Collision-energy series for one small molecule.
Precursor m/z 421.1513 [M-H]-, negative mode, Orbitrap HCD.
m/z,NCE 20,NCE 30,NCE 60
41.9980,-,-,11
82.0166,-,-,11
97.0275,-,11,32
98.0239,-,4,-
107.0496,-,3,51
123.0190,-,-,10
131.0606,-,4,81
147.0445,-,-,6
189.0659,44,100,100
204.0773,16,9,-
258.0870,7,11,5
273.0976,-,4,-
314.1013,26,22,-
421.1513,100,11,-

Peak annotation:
258.0870 C13H12N3O3-; 204.0773 C10H10N3O2-; 107.0496 C7H7O-; 97.0275 C3H3N3O-; 41.9980 CNO-
What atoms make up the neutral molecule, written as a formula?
C22H22N4O5
SMILES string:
COc1ccc(N2CC(c3nnc(NC(=O)COc4ccc(C)cc4)o3)CC2=O)cc1
